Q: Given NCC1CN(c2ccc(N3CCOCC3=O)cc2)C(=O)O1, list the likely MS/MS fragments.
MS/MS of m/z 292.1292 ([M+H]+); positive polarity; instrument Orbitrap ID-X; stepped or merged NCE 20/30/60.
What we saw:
strong (>30%): 56.049 [C3H6N+] 205.097 [C11H13N2O2+] 231.113 [C13H15N2O2+] 292.130 [C14H18N3O4+]
medium (5-30%): 130.065 [C9H8N+] 132.080 [C9H10N+] 219.113 [C12H15N2O2+] 237.087 [C11H13N2O4+]
